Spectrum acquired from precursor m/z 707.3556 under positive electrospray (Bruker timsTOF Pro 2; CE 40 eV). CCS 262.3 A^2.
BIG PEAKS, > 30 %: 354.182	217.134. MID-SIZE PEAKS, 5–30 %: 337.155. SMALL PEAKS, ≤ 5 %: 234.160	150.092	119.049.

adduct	[2M+H]+
formula	C20H23N3O3
smiles	CN(C(=O)c1cccc(COc2ccccc2C(N)=O)c1)C1CCNC1
